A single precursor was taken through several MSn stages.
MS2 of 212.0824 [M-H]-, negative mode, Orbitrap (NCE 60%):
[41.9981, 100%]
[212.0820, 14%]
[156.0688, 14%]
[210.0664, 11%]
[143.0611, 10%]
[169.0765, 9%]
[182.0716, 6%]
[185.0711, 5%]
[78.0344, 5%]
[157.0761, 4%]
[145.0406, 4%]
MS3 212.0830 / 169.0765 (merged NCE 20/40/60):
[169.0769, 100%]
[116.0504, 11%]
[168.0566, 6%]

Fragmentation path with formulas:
C12H10N3O-, minus CHNO gives C11H9N2-
Formula: C12H11N3O
Class: Organoheterocyclic compounds / Pyrrolopyridines
Smiles: O=C1NCCc2[nH]c(-c3ccncc3)cc21
